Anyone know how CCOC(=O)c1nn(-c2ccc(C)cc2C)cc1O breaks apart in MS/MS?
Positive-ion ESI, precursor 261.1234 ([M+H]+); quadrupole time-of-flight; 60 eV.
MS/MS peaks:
mz,Abund
77.0387,0.49
79.0542,0.31
89.0384,0.06
90.0465,0.11
91.0545,0.10
103.0545,0.28
105.0703,0.44
115.0547,0.09
116.0499,0.07
117.0578,1.00
130.0654,0.29
132.0810,0.26
142.0646,0.02
169.0763,0.03
Collision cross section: 160.7
